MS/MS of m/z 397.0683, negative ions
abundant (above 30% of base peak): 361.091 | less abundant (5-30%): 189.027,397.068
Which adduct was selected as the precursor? [M+Cl]-
Suggest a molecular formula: C17H13F3N4O2
Which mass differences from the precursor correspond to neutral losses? ClH (hydrogen chloride) to 361.091
Elucidated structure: C(=O)(NCCc1nnc(-c2ccccc2)o1)c1ccnc(C(F)(F)F)c1
Instrument: Orbitrap ID-X
Collision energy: 15% (normalized)
